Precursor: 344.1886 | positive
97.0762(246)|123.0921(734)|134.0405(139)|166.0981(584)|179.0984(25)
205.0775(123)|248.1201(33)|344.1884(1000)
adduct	[M+H]+
formula	C18H22FN5O
name	1-[(4-cyano-2-fluorophenyl)methyl]-3-[1-(1,5-dimethyl-1H-pyrazol-4-yl)ethyl]-1-ethylurea
smiles	CCN(Cc1ccc(C#N)cc1F)C(=O)NC(C)c1cnn(C)c1C
instrument	Bruker timsTOF Pro 2
collision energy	20 eV
ccs	179.4
